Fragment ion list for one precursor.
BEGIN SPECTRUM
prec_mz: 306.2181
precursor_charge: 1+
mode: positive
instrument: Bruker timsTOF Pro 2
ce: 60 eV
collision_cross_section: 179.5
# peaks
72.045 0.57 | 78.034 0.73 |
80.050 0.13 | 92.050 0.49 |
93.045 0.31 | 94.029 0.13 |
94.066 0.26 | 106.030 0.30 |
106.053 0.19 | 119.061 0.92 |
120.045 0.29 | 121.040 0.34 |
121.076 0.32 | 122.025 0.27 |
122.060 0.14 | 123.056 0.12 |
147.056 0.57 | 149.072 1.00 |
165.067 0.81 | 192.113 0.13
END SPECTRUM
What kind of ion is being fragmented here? [M+H]+. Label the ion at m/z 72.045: C3H6NO+. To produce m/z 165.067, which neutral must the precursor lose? C9H19N. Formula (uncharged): C17H27N3O2. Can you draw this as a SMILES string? CC1CCCCC1OCCNc1ccc(C(=O)N(C)C)cn1.
